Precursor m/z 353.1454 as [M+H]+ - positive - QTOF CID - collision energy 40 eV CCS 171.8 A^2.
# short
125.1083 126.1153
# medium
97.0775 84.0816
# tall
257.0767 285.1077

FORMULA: C16H21FN4O2S
SMILES: O=S(=O)(c1ccc(F)cc1)N1CCN(CCCn2ccnc2)CC1
